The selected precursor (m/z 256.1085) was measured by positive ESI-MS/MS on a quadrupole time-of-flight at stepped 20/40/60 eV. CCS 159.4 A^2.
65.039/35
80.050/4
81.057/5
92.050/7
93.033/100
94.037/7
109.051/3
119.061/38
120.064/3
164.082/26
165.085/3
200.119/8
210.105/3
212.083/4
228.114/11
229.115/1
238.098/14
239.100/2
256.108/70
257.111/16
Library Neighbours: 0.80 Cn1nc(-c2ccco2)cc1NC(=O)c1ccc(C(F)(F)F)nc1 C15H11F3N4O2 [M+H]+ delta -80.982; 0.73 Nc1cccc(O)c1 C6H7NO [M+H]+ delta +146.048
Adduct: [M+H-H2O]+
Neutral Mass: 273.1113
Formula: C14H15N3O3
Precursor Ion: C14H14N3O2+
Groups: carboxylic acid; amide; pyrimidine
Smiles: O=C(NC1CC2(C(=O)O)CC12)c1ccnc(C2CC2)n1
